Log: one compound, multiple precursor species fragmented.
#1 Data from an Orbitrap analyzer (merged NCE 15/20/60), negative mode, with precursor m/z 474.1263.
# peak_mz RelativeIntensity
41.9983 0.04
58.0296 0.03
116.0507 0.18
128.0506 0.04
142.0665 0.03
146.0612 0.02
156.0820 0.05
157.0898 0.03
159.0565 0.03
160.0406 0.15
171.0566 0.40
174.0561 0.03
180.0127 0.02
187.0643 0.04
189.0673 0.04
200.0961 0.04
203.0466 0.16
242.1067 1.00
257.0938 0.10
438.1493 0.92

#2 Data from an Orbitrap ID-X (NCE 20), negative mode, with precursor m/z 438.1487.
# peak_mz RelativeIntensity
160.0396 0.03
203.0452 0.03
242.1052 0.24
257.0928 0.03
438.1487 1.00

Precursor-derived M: 439.1569 from 474.1263 as [M+Cl]-; 439.1560 from 438.1487 as [M-H]-.
Question: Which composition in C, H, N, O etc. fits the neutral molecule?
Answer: C23H25N3O4S
Question: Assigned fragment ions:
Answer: from the [M+Cl]- precursor, 438.1493 C23H24N3O4S-, 156.0820 C11H10N-, 116.0507 C8H6N-, 58.0296 C2H4NO-, 41.9983 CNO-
Question: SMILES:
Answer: CCc1noc(NC(C)=O)c1-c1ccc(C)c(S(=O)(=O)N2CCCc3ccccc32)c1
Question: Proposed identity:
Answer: N-{3-ETHYL-4-[4-METHYL-3-(1,2,3,4-TETRAHYDROQUINOLINE-1-SULFONYL)PHENYL]-1,2-OXAZOL-5-YL}ACETAMIDE
